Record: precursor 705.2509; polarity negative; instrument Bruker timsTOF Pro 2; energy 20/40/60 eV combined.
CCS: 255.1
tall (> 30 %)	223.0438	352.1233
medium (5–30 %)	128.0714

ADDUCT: [2M-H]-
NEUTRAL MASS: 353.1297
FORMULA: C17H23NO5S
FRAGMENTS: 352.1233 C17H22NO5S-, 223.0438 C11H11O3S-, 128.0714 C6H10NO2-
RDBE: 7
SMILES: O=C(O)C1CCCN(C(=O)CS(=O)(=O)CCCc2ccccc2)C1
